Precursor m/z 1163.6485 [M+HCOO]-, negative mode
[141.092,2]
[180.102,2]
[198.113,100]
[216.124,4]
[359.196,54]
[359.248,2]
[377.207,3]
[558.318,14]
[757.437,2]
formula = C60H90N6O14
precursor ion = C61H91N6O16-
rdbe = 19
class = Depsipeptides
name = Emodepside
smiles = CC(C)CC1C(=O)OC(Cc2ccc(N3CCOCC3)cc2)C(=O)N(C)C(CC(C)C)C(=O)OC(C)C(=O)N(C)C(CC(C)C)C(=O)OC(Cc2ccc(N3CCOCC3)cc2)C(=O)N(C)C(CC(C)C)C(=O)OC(C)C(=O)N1C
instrument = Orbitrap ID-X
collision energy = NCE 15/20/60 merged
